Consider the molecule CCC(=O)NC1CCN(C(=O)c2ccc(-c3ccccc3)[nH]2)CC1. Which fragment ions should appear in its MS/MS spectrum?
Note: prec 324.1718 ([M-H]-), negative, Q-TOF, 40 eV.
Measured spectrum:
155.119 100
268.146 61
324.173 35
142.067 30
72.046 26
251.119 21
185.072 15
153.103 11
CCS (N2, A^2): 177.9
